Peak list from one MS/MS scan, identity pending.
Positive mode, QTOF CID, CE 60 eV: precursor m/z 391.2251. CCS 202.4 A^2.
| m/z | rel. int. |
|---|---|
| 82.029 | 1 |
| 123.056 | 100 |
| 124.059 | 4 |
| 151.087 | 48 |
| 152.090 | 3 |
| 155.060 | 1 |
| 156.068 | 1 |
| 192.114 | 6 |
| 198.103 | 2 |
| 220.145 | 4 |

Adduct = [M+H]+
Formula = C22H26N6O
Smiles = CCn1nc(C)c(C(=O)N2CCN(c3ccnc(-c4ccccc4)n3)CC2)c1C
